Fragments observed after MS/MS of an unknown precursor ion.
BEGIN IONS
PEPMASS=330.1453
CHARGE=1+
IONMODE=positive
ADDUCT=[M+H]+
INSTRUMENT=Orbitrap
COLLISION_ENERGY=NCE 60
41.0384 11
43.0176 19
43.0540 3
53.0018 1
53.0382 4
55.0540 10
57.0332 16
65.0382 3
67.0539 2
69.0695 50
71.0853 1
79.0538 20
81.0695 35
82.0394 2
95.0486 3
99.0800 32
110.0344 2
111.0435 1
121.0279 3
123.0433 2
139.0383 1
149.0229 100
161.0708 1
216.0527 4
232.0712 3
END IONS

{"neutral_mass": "329.1376", "fragments": "149.0229 C8H5O3+; 99.0800 C6H11O+; 81.0695 C6H9+; 79.0538 C6H7+; 69.0695 C5H9+", "formula": "C17H19N3O4", "rdbe": "10", "smiles": "O=C(Nc1cnn(CC2CCOCC2)c1)c1ccc2c(c1)OCO2"}
